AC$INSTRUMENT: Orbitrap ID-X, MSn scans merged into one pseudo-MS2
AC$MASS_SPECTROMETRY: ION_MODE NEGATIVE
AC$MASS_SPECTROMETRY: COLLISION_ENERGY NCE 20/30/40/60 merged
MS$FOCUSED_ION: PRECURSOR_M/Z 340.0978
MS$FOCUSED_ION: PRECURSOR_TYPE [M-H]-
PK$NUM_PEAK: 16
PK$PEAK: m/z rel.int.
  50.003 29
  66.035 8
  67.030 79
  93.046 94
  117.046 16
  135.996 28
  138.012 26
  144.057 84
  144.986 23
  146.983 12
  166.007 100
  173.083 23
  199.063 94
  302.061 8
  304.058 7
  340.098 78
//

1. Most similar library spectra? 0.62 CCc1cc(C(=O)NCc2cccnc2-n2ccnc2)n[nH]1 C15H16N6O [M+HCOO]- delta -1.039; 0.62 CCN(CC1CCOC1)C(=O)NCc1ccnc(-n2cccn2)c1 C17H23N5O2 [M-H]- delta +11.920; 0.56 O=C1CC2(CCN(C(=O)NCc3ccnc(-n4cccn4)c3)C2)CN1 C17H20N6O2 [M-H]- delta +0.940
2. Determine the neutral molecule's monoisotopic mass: 341.1043
3. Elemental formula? C17H16ClN5O
4. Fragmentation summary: 199.063 C10H7N4O-; 173.083 C9H9N4-; 166.007 C8H5ClNO-; 144.057 C8H6N3-; 138.012 C7H5ClN-; 117.046 C7H5N2-; 67.030 C3H3N2-; 50.003 C3N-
5. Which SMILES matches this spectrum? c1ccc(Cl)cc1CNC(=O)NCc1ccnc(-n2ccnc2)c1
